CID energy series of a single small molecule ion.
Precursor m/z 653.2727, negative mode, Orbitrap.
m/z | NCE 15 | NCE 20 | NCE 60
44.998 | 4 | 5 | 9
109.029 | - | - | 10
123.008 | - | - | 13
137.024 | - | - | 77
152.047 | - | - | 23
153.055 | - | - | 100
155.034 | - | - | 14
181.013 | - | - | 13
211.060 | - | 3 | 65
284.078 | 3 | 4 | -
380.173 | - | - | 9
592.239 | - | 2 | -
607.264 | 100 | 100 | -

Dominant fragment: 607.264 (C33H39N2O9-) at low energy, 153.055 (C8H9O3-) at high energy.
Which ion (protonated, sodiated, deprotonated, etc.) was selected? [M+HCOO]-. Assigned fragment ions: 607.264 C33H39N2O9-, 211.060 C10H11O5-, 155.034 C7H7O4-, 153.055 C8H9O3-, 152.047 C8H8O3-, 109.029 C6H5O2-. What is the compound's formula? C33H40N2O9. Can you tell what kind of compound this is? Alkaloids and derivatives / Yohimbine alkaloids. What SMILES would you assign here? COC(=O)C1C2CC3c4[nH]c5cc(OC)ccc5c4CCN3CC2CC(OC(=O)c2cc(OC)c(OC)c(OC)c2)C1OC. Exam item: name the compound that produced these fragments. reserpine. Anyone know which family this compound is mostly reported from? Apocynaceae.
